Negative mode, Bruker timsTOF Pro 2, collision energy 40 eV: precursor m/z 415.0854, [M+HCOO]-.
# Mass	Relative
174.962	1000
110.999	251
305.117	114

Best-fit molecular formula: C15H19ClN4O3S. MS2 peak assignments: 174.962 C6H4ClO2S-; 110.999 C6H4Cl-. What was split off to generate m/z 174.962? C10H16N4O3. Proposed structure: CN(CC(=O)NCCCn1ccnc1)S(=O)(=O)c1ccc(Cl)cc1.
